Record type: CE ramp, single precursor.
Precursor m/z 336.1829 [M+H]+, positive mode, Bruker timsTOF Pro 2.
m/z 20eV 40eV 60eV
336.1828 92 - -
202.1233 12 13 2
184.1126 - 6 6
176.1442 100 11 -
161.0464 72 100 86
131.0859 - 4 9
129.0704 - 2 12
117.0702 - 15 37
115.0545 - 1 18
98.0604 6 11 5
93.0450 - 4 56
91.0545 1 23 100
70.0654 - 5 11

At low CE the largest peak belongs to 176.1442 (C12H18N+); by high CE, 91.0545 (C7H7+) is largest.
Identify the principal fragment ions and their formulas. 202.1233 C13H16NO+, 176.1442 C12H18N+, 161.0464 C7H5N4O+, 129.0704 C10H9+, 117.0702 C9H9+, 115.0545 C9H7+, 98.0604 C5H8NO+, 93.0450 C5H5N2+
What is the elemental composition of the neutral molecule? C19H21N5O
Write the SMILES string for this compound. O=C(Nc1nnc2ccccn12)N1CCCC1CCc1ccccc1
